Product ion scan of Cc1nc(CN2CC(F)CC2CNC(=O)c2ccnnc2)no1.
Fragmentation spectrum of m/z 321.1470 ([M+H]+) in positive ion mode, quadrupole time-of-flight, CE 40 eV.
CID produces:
237.115 46
208.090 17
184.089 47
162.066 14
136.051 26
129.083 17
122.072 39
114.072 100
107.025 40
95.064 17
94.066 74
80.050 17
